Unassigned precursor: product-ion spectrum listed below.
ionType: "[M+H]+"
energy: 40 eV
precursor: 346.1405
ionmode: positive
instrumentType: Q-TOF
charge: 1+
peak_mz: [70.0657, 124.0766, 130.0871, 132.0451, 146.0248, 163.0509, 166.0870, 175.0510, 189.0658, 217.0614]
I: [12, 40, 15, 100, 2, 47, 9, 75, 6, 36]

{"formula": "C17H19N3O5", "smiles": "O=C(O)CC1CCCN1C(=O)CCn1c(=O)[nH]c(=O)c2ccccc21"}
